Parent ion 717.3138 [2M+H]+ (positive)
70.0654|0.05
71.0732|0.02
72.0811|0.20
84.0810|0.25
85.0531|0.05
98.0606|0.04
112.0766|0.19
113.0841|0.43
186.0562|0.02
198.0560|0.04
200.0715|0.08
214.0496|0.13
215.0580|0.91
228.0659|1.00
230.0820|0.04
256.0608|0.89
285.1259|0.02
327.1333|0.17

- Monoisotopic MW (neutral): 358.1529
- So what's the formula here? C19H22N2O5
- Label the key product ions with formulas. 327.1333 C18H19N2O4+; 256.0608 C14H10NO4+; 228.0659 C13H10NO3+; 214.0496 C12H8NO3+; 200.0715 C12H10NO2+; 112.0766 C6H10NO+; 84.0810 C5H10N+; 72.0811 C4H10N+
- Give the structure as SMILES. COCc1ccc(C(=O)Nc2cccc(OCC(=O)N3CCCC3)c2)o1
- Instrument: Bruker timsTOF Pro 2
- Collision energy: 60 eV
- Collision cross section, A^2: 254.6
